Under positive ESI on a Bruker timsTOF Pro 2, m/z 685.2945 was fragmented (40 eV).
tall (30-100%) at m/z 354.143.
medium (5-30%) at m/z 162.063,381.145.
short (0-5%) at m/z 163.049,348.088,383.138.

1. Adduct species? [2M+Na]+
2. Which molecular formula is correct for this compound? C17H21N3O4
3. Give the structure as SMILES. COc1cccc(C(C)(CC(=O)O)NC(=O)C(C)n2cccn2)c1
